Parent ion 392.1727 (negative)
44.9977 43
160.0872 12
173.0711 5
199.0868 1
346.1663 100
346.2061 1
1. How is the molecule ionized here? [M+HCOO]-
2. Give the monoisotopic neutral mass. 347.1746
3. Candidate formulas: C20H21N5O (-0.3 ppm), C13H27F2NO7 (-3.1 ppm), C17H22FN5O2 (-3.6 ppm), C9H24ClF2N9O (-4.4 ppm); 20 CHNOPSFCl formulas within 5 ppm
4. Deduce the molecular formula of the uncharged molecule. C20H21N5O
5. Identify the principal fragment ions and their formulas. 346.1663 C20H20N5O-
6. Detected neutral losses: CH2O2 (formic acid from the adduct) to 346.1663
7. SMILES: Cc1cc2ncc(CCCNC(=O)Cn3ccc4ccccc43)cn2n1
8. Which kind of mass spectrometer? Orbitrap ID-X
9. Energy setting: NCE 20
